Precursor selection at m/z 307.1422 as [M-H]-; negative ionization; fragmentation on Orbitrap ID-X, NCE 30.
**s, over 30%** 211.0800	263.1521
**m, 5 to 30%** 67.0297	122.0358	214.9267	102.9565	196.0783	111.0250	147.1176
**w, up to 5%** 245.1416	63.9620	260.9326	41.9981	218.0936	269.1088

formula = C14H20N4O4
fragments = 263.1521 C13H19N4O2-, 245.1416 C13H17N4O-, 218.0936 C11H12N3O2-, 122.0358 C5H4N3O-, 67.0297 C3H3N2-, 41.9981 CNO-
groups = carboxylic acid; amide; pyrazole
smiles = c1(C(=O)NCC2(C(=O)N(C)C)CCCC2)cc(C(=O)O)[nH]n1
